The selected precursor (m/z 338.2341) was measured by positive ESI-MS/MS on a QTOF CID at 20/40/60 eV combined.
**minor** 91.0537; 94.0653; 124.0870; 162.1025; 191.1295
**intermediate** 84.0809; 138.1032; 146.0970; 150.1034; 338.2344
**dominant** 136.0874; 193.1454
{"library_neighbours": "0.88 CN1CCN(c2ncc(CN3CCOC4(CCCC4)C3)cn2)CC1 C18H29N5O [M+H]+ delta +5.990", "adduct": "[M+H]+", "formula": "C20H27N5", "fragments": "193.1454 C10H17N4+; 146.0970 C10H12N+; 136.0874 C7H10N3+", "smiles": "n1cc(CN2CCCC2c2ccccc2)cnc1N1CCN(C)CC1"}
